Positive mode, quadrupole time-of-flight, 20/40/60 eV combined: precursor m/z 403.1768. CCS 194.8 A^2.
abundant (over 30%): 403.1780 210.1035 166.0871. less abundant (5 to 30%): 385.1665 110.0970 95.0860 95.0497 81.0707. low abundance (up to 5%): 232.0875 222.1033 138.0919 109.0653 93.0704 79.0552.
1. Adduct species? [M+H]+
2. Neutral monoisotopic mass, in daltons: 402.1692
3. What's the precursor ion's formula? C23H23N4O3+
4. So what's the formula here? C23H22N4O3
5. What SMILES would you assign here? O=C(CN1C(=O)C2CCCCC2C1=O)Nc1ccccc1-c1nc2ccccc2[nH]1
